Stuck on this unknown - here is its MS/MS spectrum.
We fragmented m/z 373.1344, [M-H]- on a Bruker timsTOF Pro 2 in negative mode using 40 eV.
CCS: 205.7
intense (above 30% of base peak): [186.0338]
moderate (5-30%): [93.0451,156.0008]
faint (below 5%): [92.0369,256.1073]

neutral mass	374.1413
precursor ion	C18H21N4O3S-
fragments	186.0338 C6H8N3O2S-, 156.0008 C5H4N2O2S-, 93.0451 C5H5N2-
formula	C18H22N4O3S
rdbe	10
groups	sulfonamide; urea; benzene ring; pyridine
smiles	CNS(=O)(=O)c1ccc(NC(=O)NC2(c3ccccc3)CCCC2)nc1
name	1-[5-(methylsulfamoyl)pyridin-2-yl]-3-(1-phenylcyclopentyl)urea
